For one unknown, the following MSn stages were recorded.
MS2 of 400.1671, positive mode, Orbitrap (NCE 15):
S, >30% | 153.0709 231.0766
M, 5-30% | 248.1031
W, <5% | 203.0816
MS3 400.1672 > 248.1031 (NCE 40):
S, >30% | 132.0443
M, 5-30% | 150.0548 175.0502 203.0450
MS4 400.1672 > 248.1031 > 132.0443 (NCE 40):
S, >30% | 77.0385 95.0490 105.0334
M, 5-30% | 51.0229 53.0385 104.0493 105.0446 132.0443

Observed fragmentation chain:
C21H23FN3O4+ -(C9H9FO)-> C12H14N3O3+ -(C4H8N2O2)-> C8H6NO+
adduct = [M+H]+
formula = C21H22FN3O4
smiles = CCn1c(=O)c2ccccc2n(CC(=O)NC(C)c2cc(F)ccc2OC)c1=O
